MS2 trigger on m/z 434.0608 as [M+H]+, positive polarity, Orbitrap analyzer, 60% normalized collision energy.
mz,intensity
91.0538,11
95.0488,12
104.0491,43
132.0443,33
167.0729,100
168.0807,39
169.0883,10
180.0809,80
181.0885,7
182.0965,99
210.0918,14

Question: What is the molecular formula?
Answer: C21H16BrN5O
Question: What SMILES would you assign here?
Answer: c1(-c2ccc(Br)cc2)nnnn1CC(=O)N(c1ccccc1)c1ccccc1
